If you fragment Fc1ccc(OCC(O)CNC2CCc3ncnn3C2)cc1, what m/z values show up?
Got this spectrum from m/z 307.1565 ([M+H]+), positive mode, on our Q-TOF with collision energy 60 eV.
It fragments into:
{"peaks": [[78.034, 19, "C5H4N+"], [95.029, 100, "C6H4F+"], [96.056, 72, "C4H6N3+"], [97.045, 31, "C6H6F+"], [103.055, 23, "C8H7+"], [120.056, 20], [122.072, 80, "C6H8N3+"], [125.040, 21, "C7H6FO+"]]}
CCS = 166.3
